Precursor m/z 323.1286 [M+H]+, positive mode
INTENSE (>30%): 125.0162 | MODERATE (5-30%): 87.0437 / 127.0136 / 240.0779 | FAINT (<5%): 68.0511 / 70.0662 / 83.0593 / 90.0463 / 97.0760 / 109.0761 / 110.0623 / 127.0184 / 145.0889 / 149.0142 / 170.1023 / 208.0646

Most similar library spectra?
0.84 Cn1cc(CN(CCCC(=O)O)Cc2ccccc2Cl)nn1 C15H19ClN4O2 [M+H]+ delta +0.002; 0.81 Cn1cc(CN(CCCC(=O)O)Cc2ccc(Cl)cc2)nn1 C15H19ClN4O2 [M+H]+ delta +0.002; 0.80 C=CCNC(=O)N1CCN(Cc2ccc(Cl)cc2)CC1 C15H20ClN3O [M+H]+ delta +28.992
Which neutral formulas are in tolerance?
C20H18O4 (+2.5 ppm), C12H19F5O4 (+3.0 ppm), C15H19ClN4O2 (+5.2 ppm), C9H20F2N2O8 (+7.9 ppm); 57 CHNOPSFCl formulas within 10 ppm
Formula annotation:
C15H19ClN4O2
Functional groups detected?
carboxylic acid, tertiary amine, benzene ring, aryl chloride
Tentative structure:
Cn1cc(CN(CCCC(=O)O)Cc2cccc(Cl)c2)nn1
Assigned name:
4-{[(3-chlorophenyl)methyl][(1-methyl-1H-1,2,3-triazol-4-yl)methyl]amino}butanoic acid
Which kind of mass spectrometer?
Bruker timsTOF Pro 2
Which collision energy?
40 eV
CCS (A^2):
171.6
